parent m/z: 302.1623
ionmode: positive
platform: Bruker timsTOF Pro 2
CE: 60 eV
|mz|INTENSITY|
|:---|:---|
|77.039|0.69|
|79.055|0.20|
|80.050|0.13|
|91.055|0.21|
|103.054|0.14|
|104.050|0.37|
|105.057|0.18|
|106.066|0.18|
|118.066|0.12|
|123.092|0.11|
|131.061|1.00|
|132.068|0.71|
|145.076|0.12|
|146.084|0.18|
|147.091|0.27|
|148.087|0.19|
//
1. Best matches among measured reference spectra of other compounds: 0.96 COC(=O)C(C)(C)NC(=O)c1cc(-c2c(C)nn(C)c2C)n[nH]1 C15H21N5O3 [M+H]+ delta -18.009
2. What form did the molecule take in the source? [M+H]+
3. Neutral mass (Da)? 301.1539
4. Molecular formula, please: C15H19N5O2
5. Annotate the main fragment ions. 148.087 C8H10N3+, 80.050 C5H6N+
6. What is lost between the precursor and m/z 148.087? C7H10N2O2
7. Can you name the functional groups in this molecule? amide; pyrazole
8. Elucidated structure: Cc1nn(C)c(C)c1-c1cc(C(=O)NC2C3COCC32)[nH]n1
